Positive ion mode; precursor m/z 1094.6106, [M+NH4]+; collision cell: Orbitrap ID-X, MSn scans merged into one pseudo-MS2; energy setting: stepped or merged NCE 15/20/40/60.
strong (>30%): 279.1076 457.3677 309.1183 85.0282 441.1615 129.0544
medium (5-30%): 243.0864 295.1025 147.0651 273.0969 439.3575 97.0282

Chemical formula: C53H88O22
Compound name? ardisicrenoside A
Deduced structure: CC1OC(OC2C(OC3COC(OC4CCC5(C)C(CCC6(C)C5CCC57OCC8(CCC(C)(CO)CC85)C(O)CC67C)C4(C)C)C(OC4OC(CO)C(O)C(O)C4O)C3O)OC(CO)C(O)C2O)C(O)C(O)C1O
